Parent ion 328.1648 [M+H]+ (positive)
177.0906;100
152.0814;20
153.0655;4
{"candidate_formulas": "C13H22ClN7O (+0.3 ppm), C18H21N3O3 (-2.3 ppm), C9H23FN7O3P (-2.7 ppm); 18 CHNOPSFCl formulas within 5 ppm", "formula": "C18H21N3O3", "name": "N-(5,6-dimethoxy-2,3-dihydro-1H-inden-1-yl)-1,4,5,6-tetrahydrocyclopenta[c]pyrazole-3-carboxamide", "smiles": "C1(NC(=O)c2n[nH]c3c2CCC3)CCc2cc(OC)c(OC)cc21", "instrument": "Orbitrap ID-X", "collision_energy": "NCE 15"}
